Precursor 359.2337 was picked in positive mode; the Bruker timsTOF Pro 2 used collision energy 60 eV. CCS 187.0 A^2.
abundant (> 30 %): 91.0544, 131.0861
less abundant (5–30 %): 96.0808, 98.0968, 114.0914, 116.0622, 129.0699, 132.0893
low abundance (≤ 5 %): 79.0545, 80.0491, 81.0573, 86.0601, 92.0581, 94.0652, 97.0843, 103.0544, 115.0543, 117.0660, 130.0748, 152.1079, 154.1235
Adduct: [M+H]+
Formula: C21H30N2O3
Smiles: O=C(C1CCCc2ccccc21)N1CCC(O)(CN2CCOCC2)CC1
